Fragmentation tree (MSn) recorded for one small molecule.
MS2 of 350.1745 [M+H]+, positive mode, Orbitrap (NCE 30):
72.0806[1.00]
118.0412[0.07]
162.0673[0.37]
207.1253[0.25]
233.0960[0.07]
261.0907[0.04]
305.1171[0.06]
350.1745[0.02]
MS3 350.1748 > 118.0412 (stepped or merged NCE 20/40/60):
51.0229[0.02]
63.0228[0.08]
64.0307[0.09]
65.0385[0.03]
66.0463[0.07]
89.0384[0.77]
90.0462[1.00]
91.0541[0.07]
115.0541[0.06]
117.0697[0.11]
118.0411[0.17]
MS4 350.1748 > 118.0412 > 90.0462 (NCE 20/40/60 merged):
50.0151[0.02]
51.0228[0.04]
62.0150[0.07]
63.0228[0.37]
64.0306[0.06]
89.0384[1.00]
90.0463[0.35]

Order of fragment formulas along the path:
C22H24NO3+ -(C14H18NO2)-> C8H6O+ -(CO)-> C7H6+
1. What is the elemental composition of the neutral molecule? C22H23NO3
2. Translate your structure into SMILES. c1ccc(OCc2ccc(C(=O)OCCN(C)C)cc2)c2ccccc12
